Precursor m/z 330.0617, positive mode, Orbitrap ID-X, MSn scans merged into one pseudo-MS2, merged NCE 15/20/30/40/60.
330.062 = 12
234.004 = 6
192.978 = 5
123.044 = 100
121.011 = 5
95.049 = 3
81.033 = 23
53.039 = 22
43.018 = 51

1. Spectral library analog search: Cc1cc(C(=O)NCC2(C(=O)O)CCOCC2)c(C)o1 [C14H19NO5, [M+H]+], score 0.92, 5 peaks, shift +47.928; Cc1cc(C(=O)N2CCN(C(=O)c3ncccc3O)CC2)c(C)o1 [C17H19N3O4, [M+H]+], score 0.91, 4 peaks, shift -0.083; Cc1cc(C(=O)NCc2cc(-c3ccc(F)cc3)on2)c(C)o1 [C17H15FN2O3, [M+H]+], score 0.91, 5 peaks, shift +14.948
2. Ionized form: [M+H-H2O]+
3. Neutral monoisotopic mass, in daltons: 347.0650
4. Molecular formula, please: C17H17NO3S2
5. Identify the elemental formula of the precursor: C17H16NO2S2+
6. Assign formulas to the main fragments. 234.004 C11H8NOS2+, 123.044 C7H7O2+, 81.033 C5H5O+, 53.039 C4H5+, 43.018 C2H3O+
7. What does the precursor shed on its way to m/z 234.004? C6H8O
8. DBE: 10
9. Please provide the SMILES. Cc1cc(C(=O)NCC(O)c2ccc(-c3cccs3)s2)c(C)o1
